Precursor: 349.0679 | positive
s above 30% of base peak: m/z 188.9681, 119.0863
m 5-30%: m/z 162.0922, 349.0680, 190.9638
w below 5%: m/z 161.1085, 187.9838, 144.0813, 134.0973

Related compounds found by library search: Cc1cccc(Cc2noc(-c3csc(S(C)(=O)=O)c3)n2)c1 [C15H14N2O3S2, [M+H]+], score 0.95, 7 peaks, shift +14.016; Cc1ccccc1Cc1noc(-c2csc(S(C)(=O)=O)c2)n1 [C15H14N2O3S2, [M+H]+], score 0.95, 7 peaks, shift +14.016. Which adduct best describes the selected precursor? [M+H]+. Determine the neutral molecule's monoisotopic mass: 348.0602. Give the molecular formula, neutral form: C16H16N2O3S2. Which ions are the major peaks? 161.1085 C10H13N2+; 119.0863 C9H11+. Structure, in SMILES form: c1(-c2csc(S(C)(=O)=O)c2)nc(Cc2cc(C)ccc2C)no1. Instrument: Bruker timsTOF Pro 2. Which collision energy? 20 eV. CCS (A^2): 182.6.
